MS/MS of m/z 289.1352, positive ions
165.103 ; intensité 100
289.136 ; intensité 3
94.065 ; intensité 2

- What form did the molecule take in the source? [M+H]+
- Anyone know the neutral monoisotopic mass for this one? 288.1274
- Empirical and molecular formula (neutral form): C16H17FN2O2
- Ring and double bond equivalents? 9
- What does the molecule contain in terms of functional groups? amide, nitrile, benzene ring, aryl fluoride
- Structure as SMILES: N#CC1(C(=O)N2CCOc3c(F)cccc3C2)CCCC1
- Putative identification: 1-(9-fluoro-2,3,4,5-tetrahydro-1,4-benzoxazepine-4-carbonyl)cyclopentane-1-carbonitrile
- Which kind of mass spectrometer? Bruker timsTOF Pro 2
- Energy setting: 20 eV
- Collision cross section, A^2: 164.3
